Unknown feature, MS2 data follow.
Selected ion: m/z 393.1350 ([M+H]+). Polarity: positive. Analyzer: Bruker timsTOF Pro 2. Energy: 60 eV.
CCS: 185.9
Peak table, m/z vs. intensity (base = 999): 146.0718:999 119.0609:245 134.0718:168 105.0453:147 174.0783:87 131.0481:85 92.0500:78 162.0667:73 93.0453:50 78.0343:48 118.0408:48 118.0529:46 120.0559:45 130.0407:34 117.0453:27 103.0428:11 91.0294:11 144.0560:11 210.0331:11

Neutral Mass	392.1267
Precursor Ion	C16H21N6O4S+
Fragments	146.0718 C8H8N3+, 134.0718 C7H8N3+, 119.0609 C7H7N2+
Formula	C16H20N6O4S
Rdbe	10
Groups	methoxy; sulfonamide; pyridine; pyrrolidine; pyrazole
Smiles	COC1CC(c2nc(C)no2)N(S(=O)(=O)c2cnc3c(c2)c(C)nn3C)C1
